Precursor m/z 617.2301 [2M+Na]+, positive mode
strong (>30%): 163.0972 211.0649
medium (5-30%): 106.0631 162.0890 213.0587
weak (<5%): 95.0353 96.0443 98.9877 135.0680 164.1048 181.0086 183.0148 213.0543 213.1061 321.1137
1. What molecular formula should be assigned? C15H20FNO2S
2. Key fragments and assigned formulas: 162.0890 C8H13NNaO+, 106.0631 C5H9NNa+
3. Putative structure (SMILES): c1cccc(CS(=O)C(C)C(=O)NC2CCCC2)c1F
4. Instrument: Bruker timsTOF Pro 2
5. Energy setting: 60 eV
6. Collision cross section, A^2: 250.3
